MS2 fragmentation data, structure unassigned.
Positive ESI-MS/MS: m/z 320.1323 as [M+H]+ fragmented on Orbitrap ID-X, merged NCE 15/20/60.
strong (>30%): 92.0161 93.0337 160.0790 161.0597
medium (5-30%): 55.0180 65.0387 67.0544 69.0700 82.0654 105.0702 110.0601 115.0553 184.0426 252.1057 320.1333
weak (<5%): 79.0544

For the [M+H]+ case the neutral comes to 320.1323 - 1.0073 = 319.1250 Da.
Candidate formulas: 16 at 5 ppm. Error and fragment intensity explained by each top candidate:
C14H22FNO4S -1.0 ppm, 72%
C12H16F3N5O2 -1.8 ppm, 69%
C17H21NO3S +2.5 ppm, 99%
C13H20F2N3O2P -3.4 ppm, 70%
Fragment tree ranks C17H21NO3S first (+2.5 ppm, RDBE 8).
The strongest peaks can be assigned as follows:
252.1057 C13H18NO2S+, loss of C4H4O
161.0597 C10H9O2+, loss of C7H13NOS
110.0601 C6H8NO+, loss of C11H14O2S
82.0654 C5H8N+, loss of C12H14O3S
69.0700 C5H9+, loss of C12H13NO3S
67.0544 C5H7+, loss of C12H15NO3S
65.0387 C5H5+, loss of C12H17NO3S
Fragment-to-structure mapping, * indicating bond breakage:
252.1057 *C(=O)NCC1(c2ccc(C(C)O)s2)CCCC1
69.0700 *C1(*)CCCC1
67.0544 *C1(*)CCCC1
65.0387 *C1(*)CCCC1
Hence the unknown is CC(O)c1ccc(C2(CNC(=O)c3ccco3)CCCC2)s1, corresponding to C17H21NO3S.
